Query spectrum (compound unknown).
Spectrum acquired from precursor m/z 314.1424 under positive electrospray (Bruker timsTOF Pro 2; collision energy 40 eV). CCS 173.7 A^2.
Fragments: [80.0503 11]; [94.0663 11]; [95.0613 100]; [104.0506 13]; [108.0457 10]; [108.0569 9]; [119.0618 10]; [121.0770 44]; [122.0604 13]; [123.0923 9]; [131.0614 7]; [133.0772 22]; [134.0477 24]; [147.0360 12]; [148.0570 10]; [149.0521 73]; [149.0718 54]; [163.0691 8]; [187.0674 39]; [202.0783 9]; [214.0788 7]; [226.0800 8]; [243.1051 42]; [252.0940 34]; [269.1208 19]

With [M+H]+ as the ion type, we get M = 314.1424 - 1.0073 = 313.1351.
Mass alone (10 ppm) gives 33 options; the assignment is C16H16FN5O, error +3.9 ppm, RDBE 11.
How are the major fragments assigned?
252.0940 C15H11FN3+, loss of CH6N2O
243.1051 C13H12FN4+, loss of C3H5NO
187.0674 C11H8FN2+, loss of C5H9N3O
149.0718 C8H9N2O+, loss of C8H8FN3
149.0521 C8H6FN2+, loss of C8H11N3O
Give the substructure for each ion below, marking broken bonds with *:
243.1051 *C(CN(*)c1cccc(F)c1C#N)c1cnn(C)c1
187.0674 *C1CN(c2cccc(F)c2C#N)CC1*
Matched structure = (3R,4S)-1-(2-cyano-3-fluorophenyl)-4-(1-methyl-1H-pyrazol-4-yl)pyrrolidine-3-carboxamide, C16H16FN5O, Cn1cc(C2CN(c3cccc(F)c3C#N)CC2C(N)=O)cn1
